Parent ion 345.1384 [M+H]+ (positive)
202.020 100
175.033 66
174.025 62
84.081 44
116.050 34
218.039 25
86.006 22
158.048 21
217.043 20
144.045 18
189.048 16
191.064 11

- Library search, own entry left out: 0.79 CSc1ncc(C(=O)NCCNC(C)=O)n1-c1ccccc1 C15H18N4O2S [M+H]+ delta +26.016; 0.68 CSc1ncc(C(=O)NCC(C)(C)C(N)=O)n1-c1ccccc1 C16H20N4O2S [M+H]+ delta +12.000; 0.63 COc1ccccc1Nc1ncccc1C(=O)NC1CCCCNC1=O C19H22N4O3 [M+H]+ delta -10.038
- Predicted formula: C17H20N4O2S
- PRECURSOR_FORMULA: C17H21N4O2S+
- Output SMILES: CSc1ncc(C(=O)NC2CCCCNC2=O)n1-c1ccccc1
- Which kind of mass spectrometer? Bruker timsTOF Pro 2
- Which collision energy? 60 eV
- Collision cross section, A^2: 182.0
